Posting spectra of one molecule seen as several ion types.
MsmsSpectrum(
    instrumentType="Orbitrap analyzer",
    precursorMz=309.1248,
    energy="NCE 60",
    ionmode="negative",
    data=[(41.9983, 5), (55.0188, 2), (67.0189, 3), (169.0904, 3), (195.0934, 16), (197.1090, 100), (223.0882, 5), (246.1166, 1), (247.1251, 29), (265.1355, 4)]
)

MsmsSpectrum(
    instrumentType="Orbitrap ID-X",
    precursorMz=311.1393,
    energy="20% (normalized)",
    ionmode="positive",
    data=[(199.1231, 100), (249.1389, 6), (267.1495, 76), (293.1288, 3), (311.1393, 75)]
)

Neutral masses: 310.1321 from 309.1248 as [M-H]-; 310.1320 from 311.1393 as [M+H]+.
Question: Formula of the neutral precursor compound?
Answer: C18H18N2O3
Question: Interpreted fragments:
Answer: from the [M+H]+ precursor, 267.1495 C17H19N2O+; 249.1389 C17H17N2+; 199.1231 C13H15N2+
Question: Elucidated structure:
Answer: Cc1ccc(Cc2ccccn2)cc1NC(=O)C1(C(=O)O)CC1
